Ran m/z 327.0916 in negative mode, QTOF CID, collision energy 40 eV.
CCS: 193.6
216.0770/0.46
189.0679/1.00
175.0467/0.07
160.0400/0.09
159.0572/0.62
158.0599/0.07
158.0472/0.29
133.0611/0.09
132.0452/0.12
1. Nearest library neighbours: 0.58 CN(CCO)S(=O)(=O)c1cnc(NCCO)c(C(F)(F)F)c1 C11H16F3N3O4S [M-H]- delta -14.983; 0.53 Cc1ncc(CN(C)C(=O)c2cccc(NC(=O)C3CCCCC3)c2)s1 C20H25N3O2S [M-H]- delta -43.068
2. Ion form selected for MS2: [M-H]-
3. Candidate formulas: C15H18ClFN2O3 (-0.4 ppm), C11H16F4N4OS (+2.4 ppm), C15H21Cl2F3 (+5.0 ppm), C15H21ClN2O2S (-7.2 ppm); 69 CHNOPSFCl formulas within 10 ppm
4. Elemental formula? C15H18ClFN2O3
5. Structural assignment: CCOc1c(Cl)cccc1CC(=O)N1CC(F)CC1C(N)=O
6. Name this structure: (2S,4R)-1-[2-(3-chloro-2-ethoxyphenyl)acetyl]-4-fluoropyrrolidine-2-carboxamide
